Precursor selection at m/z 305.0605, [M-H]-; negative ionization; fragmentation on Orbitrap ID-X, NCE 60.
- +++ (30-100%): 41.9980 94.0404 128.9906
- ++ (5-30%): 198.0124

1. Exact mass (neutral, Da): 306.0684
2. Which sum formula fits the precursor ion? C14H11ClFN4O-
3. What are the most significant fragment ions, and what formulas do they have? 198.0124 C9H6ClFNO-, 41.9980 CNO-
4. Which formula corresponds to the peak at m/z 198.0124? C9H6ClFNO-
5. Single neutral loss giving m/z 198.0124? C5H5N3
6. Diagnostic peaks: 41.9980 = cyanate
7. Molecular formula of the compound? C14H12ClFN4O
8. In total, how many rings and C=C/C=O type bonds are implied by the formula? 10
9. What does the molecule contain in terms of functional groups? amide, benzene ring, aryl fluoride, aryl chloride
10. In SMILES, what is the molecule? O=C(NC1CN(c2cnccn2)C1)c1cc(F)cc(Cl)c1
11. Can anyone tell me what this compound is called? 3-chloro-5-fluoro-N-[1-(pyrazin-2-yl)azetidin-3-yl]benzamide
